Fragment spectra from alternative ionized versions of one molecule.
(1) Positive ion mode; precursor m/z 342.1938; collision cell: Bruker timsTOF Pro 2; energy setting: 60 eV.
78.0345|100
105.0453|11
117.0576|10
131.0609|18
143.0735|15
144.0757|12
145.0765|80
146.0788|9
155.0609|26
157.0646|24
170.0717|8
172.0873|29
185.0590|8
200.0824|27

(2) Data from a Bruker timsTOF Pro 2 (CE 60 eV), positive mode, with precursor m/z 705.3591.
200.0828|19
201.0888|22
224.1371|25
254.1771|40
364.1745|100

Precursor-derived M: 341.1865 from 342.1938 as [M+H]+, 341.1849 from 705.3591 as [2M+Na]+.
Formula: C18H23N5O2
Fragments: from the [M+H]+ precursor, 200.0824 C11H10N3O+; 172.0873 C10H10N3+; 155.0609 C10H7N2+; 105.0453 C6H5N2+; 78.0345 C5H4N+
Smiles: CCc1c(C(=O)N2CCCC(C(=O)NC)C2)cnn1-c1ccccn1
Name: 1-[5-ethyl-1-(pyridin-2-yl)-1H-pyrazole-4-carbonyl]-N-methylpiperidine-3-carboxamide
